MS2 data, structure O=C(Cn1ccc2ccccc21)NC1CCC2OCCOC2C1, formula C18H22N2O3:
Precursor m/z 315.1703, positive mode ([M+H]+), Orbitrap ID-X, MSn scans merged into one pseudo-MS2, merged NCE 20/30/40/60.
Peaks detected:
315.170 ... 66 "C18H23N2O3+"
271.144 ... 2 "C16H19N2O2+"
253.134 ... 13 "C16H17N2O+"
225.139 ... 3 "C15H17N2+"
186.079 ... 2 "C11H10N2O+"
175.087 ... 10 "C10H11N2O+"
141.091 ... 12 "C8H13O2+"
130.065 ... 100 "C9H8N+"
128.049 ... 2 "C9H6N+"
105.045 ... 5
103.054 ... 19
99.044 ... 13 "C5H7O2+"
97.065 ... 14 "C6H9O+"
95.049 ... 15 "C6H7O+"
79.054 ... 15 "C6H7+"
77.038 ... 19 "C6H5+"
69.070 ... 2 "C5H9+"
53.038 ... 2 "C4H5+"
51.023 ... 5 "C4H3+"
